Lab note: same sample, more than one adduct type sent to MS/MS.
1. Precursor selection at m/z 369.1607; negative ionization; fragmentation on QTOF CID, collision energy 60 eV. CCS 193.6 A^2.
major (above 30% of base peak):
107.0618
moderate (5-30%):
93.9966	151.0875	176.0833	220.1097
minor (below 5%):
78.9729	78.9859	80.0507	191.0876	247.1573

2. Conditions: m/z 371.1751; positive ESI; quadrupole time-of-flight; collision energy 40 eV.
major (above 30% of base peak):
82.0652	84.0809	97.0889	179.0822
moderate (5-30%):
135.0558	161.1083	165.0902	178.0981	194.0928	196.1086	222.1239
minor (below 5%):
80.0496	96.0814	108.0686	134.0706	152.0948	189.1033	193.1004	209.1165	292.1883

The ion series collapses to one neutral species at 370.1680 from 369.1607 as [M-H]-, 370.1678 from 371.1751 as [M+H]+.
Question: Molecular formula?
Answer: C16H26N4O4S
Question: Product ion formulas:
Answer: from the [M+H]+ precursor, 222.1239 C11H16N3O2+, 179.0822 C9H11N2O2+, 97.0889 C6H11N+, 84.0809 C5H10N+, 82.0652 C5H8N+
Question: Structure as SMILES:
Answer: CC1Cc2c(C(=O)N3CCN(S(C)(=O)=O)CC3(C)C)n[nH]c2C(C)O1
